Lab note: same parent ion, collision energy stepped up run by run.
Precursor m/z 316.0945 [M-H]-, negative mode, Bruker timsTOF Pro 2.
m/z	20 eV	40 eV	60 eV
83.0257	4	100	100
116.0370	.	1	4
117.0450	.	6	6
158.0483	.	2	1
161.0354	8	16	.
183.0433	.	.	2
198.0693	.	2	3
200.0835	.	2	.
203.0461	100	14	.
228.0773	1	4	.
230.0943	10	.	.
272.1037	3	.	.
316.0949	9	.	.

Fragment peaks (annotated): 230.0943 C12H12N3O2-; 83.0257 C3H3N2O-. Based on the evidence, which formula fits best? C15H15N3O5. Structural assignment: Cc1nc(-c2cccc(C(=O)N3CCOCC3C(=O)O)c2)no1. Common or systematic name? 4-[3-(5-methyl-1,2,4-oxadiazol-3-yl)benzoyl]morpholine-3-carboxylic acid.
